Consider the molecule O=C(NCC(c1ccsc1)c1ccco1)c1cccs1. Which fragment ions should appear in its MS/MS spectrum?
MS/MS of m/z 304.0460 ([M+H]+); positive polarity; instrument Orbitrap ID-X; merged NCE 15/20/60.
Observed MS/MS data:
**Abundant [over 30%]** 109.010 [C6H5S+],110.990 [C5H3OS+],177.037 [C10H9OS+]
**Less abundant [5 to 30%]** 93.033 [C6H5O+],115.054,128.016 [C5H6NOS+]
**Low abundance [up to 5%]** 65.038 [C5H5+],134.018 [C8H6S+]
